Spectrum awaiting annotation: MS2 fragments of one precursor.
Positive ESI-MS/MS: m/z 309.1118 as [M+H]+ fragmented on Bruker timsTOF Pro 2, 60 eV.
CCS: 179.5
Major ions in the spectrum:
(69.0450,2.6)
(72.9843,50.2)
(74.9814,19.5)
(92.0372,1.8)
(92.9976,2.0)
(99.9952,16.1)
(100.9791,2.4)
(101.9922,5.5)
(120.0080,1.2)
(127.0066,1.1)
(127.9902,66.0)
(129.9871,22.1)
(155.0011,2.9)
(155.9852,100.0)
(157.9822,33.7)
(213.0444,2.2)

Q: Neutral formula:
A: C14H17ClN4O2
Q: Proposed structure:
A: Clc1cc(C(=O)NC(C)Cn2ccnc2)cnc1OCC
